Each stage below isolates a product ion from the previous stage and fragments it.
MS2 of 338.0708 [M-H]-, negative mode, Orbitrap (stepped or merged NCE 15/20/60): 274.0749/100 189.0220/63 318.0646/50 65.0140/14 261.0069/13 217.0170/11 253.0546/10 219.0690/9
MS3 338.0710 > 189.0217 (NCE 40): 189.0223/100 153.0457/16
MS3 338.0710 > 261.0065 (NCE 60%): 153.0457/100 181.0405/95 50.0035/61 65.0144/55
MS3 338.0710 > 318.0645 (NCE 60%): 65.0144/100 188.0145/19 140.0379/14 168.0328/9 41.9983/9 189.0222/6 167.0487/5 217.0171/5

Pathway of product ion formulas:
C15H14ClFN3O3- -(C3H8FN)-> C12H6ClN2O3-
C15H14ClFN3O3- -(FH)-> C15H13ClN3O3-
- Top-ranked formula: C15H15ClFN3O3
- In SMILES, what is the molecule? CCCN(Cc1c(F)cccc1Cl)C(=O)c1cc(C(=O)O)[nH]n1
